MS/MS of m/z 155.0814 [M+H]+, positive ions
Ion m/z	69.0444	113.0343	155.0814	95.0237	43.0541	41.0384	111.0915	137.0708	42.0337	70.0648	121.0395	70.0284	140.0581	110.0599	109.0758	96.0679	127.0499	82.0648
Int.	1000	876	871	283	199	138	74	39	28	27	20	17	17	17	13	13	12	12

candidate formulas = C7H10N2O2 (-0.7 ppm)
formula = C7H10N2O2
fragments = 113.0343 C4H5N2O2+, 95.0237 C4H3N2O+, 69.0444 C3H5N2+
name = 3-Isopropylpyrazole-4-carboxylic acid
smiles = CC(C)c1[nH]ncc1C(=O)O
instrument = Orbitrap ID-X
collision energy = NCE 30%
